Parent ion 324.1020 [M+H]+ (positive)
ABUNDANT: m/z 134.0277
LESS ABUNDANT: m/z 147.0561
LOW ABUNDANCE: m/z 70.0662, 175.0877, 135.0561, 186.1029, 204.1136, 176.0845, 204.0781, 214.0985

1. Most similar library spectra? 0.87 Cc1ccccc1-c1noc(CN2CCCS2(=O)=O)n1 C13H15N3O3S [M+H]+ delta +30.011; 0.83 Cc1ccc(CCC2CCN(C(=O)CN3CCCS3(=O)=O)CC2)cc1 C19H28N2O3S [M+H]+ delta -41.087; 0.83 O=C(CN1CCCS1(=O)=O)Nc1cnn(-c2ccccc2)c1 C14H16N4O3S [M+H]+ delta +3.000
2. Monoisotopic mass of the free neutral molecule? 323.0940
3. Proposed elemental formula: C14H17N3O4S
4. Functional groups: sulfonamide; benzene ring
5. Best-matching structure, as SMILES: C1CCN(Cc2nc(-c3ccccc3OCC)no2)S1(=O)=O
6. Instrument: Bruker timsTOF Pro 2
7. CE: 40 eV
8. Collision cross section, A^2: 168.0
